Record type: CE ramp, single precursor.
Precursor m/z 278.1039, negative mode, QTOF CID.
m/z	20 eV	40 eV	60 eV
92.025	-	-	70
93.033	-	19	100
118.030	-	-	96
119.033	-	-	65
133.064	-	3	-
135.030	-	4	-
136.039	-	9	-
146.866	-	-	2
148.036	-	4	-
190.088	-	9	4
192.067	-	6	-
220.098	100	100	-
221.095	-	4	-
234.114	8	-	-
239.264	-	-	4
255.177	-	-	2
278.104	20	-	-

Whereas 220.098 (C12H14NO3-) is the most intense fragment under gentle conditions, 93.033 (C6H5O-) prevails under harsh ones.
Question: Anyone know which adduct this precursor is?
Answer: [M-H]-
Question: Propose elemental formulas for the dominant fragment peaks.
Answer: 220.098 C12H14NO3-, 118.030 C7H4NO-, 93.033 C6H5O-, 92.025 C6H4O-
Question: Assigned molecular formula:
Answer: C14H17NO5
Question: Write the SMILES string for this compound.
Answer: CC1(NC(=O)c2cccc(OCC(=O)O)c2)CCOC1
